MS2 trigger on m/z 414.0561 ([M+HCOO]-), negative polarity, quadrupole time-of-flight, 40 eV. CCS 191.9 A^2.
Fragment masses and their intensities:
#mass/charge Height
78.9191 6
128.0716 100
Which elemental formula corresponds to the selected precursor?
C17H21BrNO6-
What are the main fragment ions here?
128.0716 C6H10NO2-; 78.9191 Br-
The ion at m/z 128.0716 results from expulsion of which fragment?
C11H11BrO4
Which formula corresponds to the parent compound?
C16H20BrNO4
Can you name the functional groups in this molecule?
ester; amide; methoxy; benzene ring; aryl bromide
Write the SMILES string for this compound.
COC(=O)CC(NC(=O)C1CCOCC1)c1ccc(Br)cc1
